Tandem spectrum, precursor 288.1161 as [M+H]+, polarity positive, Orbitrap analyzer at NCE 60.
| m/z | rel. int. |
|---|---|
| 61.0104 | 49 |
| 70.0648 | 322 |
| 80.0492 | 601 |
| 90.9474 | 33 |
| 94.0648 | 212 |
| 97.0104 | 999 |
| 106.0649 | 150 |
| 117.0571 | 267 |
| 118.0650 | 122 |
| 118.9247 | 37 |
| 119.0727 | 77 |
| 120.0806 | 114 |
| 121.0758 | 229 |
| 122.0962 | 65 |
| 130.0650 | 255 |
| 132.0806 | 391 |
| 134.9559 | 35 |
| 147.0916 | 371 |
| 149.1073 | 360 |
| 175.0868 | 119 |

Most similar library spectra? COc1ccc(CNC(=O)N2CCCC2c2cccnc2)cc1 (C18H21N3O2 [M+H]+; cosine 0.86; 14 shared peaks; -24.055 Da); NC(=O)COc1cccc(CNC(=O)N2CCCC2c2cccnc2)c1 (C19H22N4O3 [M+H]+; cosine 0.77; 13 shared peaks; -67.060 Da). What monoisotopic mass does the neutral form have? 287.1092. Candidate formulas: C13H19FNO3P (+0.6 ppm), C15H17N3OS (-1.4 ppm), C9H16F3N3O4 (-1.6 ppm), C7H19ClFN7S (-2.4 ppm), C17H18ClNO (+3.9 ppm); 14 CHNOPSFCl formulas within 5 ppm. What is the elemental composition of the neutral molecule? C15H17N3OS. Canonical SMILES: N(Cc1ccsc1)C(=O)N1CCCC1c1cccnc1.
